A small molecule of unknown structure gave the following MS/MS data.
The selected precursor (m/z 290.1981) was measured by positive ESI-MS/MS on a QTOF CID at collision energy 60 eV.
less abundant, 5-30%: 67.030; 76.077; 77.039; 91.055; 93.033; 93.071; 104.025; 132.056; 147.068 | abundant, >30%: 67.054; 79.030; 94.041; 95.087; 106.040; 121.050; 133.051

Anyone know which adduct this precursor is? [M+H]+. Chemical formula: C15H23N5O. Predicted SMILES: CN(CCO)C1(CNc2nccnc2C#N)CCCCC1.
